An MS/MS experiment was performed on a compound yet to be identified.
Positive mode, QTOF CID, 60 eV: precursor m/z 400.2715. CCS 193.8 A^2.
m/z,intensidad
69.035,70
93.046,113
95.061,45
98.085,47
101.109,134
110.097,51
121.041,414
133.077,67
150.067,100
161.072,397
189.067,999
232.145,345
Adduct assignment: [M+H]+. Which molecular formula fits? C22H33N5O2. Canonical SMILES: CN1CCN(CC2(C)CCN(C(=O)c3ccnc(NC(=O)C4CC4)c3)CC2)CC1.
